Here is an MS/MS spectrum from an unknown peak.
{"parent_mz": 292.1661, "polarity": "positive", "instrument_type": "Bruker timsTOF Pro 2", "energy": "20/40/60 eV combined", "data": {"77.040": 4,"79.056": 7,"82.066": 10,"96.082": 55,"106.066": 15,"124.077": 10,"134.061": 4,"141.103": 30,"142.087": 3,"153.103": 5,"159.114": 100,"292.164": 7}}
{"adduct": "[M+H]+", "formula": "C15H21N3O3", "rdbe": "7", "smiles": "NC(=O)CC1(O)CCCN(C(=O)c2[nH]ccc2C2CC2)C1"}
